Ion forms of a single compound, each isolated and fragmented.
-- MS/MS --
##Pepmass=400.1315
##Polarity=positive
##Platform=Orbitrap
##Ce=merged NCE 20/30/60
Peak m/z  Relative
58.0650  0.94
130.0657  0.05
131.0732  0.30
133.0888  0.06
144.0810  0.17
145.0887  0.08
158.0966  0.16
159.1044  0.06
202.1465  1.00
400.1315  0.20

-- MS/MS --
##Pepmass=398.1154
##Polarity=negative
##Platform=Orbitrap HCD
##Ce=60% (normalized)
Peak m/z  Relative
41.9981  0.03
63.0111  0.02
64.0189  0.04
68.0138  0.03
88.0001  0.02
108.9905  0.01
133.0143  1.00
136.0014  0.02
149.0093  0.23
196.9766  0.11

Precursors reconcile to 399.1242 from 400.1315 as [M+H]+, 399.1227 from 398.1154 as [M-H]-.
FORMULA: C18H20F3N3O2S
FRAGMENTS: from the [M-H]- precursor, 196.9766 C5H2F3NO2S-; 64.0189 C4H2N-
SMILES: Cc1ccc2c(c1)C1CN(C)CCC1N2S(=O)(=O)c1c[nH]c(C(F)(F)F)c1
